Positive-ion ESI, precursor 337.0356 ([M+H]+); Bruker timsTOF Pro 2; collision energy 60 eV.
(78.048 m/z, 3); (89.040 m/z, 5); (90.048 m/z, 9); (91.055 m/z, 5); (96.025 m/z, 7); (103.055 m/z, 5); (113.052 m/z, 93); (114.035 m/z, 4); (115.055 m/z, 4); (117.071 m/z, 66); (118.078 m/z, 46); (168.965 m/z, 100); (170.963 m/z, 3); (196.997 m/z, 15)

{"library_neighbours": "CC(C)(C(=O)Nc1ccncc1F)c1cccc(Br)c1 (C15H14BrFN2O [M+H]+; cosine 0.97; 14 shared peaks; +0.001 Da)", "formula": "C15H14BrFN2O", "fragments": "196.997 C9H10Br+; 118.078 C9H10+; 113.052 C5H6FN2+; 96.025 C5H3FN+", "smiles": "CC(C)(C(=O)Nc1ccncc1F)c1ccc(Br)cc1"}
